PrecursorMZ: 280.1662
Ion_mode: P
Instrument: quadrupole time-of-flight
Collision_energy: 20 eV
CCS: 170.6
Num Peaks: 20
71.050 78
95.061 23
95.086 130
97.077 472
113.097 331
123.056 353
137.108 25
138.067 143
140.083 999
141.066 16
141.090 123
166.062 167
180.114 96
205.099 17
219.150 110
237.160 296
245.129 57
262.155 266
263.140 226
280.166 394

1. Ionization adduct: [M+H]+
2. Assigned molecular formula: C14H21N3O3
3. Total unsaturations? 6
4. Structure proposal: CCC1OCCCC1C(=O)Nc1cc(C(N)=O)n(C)c1
